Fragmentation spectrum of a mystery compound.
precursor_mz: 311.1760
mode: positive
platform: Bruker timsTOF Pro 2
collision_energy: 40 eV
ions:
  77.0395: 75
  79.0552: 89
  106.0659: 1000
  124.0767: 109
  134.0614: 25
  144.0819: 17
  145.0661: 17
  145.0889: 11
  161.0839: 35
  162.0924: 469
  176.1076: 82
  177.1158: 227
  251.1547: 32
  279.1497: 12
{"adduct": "[M+H]+", "precursor_ion": "C19H23N2O2+", "formula": "C19H22N2O2", "groups": "amide, methoxy, benzene ring, pyridine", "smiles": "c1cc(CC)cc(C(=O)N2CCCc3c(C)ccc(OC)c32)n1", "name": "1-(4-ethylpyridine-2-carbonyl)-8-methoxy-5-methyl-1,2,3,4-tetrahydroquinoline"}
